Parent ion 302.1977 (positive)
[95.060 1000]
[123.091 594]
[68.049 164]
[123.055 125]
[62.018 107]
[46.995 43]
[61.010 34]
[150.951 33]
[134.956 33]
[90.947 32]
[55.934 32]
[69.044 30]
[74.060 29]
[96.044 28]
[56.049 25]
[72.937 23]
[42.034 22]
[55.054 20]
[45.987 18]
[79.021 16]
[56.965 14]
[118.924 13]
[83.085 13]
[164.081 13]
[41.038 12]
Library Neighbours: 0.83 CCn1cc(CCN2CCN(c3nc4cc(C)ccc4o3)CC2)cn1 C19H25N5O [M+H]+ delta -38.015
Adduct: [M+H]+
Neutral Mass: 301.1903
Formula: C16H23N5O
Fragments: 123.091 C7H11N2+; 95.060 C5H7N2+; 68.049 C4H6N+
Rdbe: 8
Smiles: CCOc1ncnc2c1CN(CCc1cnn(CC)c1)CC2
Instrument: Orbitrap ID-X
Collision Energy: NCE 60%
